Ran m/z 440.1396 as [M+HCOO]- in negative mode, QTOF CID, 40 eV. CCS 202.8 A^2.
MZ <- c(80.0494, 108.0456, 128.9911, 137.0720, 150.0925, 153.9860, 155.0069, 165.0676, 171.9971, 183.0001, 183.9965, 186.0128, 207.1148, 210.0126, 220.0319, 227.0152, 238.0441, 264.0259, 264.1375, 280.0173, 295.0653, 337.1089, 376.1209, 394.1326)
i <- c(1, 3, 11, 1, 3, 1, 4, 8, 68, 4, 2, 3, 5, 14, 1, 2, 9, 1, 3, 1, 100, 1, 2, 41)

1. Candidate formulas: C19H23ClFN3O3 (+0.5 ppm), C12H19F6N5O3 (+5.5 ppm), C12H25F4N5OS2 (-5.7 ppm), C15H21N7O4S (+9.7 ppm); 130 CHNOPSFCl formulas within 10 ppm
2. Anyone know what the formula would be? C19H23ClFN3O3
3. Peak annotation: 394.1326 C19H22ClFN3O3-, 295.0653 C14H13ClFN2O2-, 210.0126 C10H6ClFNO-, 171.9971 C7H4ClFNO-, 128.9911 C6H3ClF-
4. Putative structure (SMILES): CNC(=O)C12CC(CNC(=O)c3cc(F)cc(Cl)c3)(C1)OC21CCNCC1
